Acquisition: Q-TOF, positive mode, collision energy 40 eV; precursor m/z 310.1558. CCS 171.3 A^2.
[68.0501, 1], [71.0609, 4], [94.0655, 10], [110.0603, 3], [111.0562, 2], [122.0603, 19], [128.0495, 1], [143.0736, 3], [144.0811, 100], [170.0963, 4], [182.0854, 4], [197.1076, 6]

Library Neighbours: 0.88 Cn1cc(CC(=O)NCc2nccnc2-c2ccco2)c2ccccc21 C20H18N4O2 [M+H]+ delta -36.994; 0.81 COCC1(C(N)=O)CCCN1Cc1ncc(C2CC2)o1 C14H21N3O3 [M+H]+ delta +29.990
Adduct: [M+H]+
Candidate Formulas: C13H22F3N3S (-0.4 ppm), C10H21ClFN7O (+1.6 ppm), C9H21FN7O2P (+2.2 ppm), C18H19N3O2 (+2.6 ppm), C16H24NO3P (-2.8 ppm); 26 CHNOPSFCl formulas within 10 ppm
Formula: C18H19N3O2
Smiles: Cn1cc(CC(=O)NCc2cnc(C3CC3)o2)c2ccccc21
